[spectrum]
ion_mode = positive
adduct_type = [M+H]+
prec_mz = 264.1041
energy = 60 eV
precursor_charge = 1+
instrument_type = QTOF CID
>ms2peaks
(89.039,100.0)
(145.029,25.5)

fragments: 145.029 C9H5O2+, 89.039 C4H6FO+
formula: C14H14FNO3
rdbe: 8
groups: amide, alcohol, benzene ring, pyrrolidine, furan
smiles: c12ccccc1oc(C(=O)N1CC(F)CC1CO)c2
